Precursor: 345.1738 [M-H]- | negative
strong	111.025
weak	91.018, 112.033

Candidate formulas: C10H25ClF2N8O (+0.8 ppm), C15H24F2N4O3 (-1.6 ppm), C18H23FN4O2 (+1.7 ppm), C13H26N6O3S (+6.8 ppm), C15H24F6N2 (-9.5 ppm); 46 CHNOPSFCl formulas within 10 ppm
Formula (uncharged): C18H23FN4O2
What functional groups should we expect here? amide, tertiary amine, benzene ring, piperidine, pyrazole, aryl fluoride
Deduced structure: O=C(CN1CCCC(c2ccn[nH]2)C1)NCCOc1ccc(F)cc1
MS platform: Bruker timsTOF Pro 2
Collision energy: 40 eV
Collision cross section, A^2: 180.9
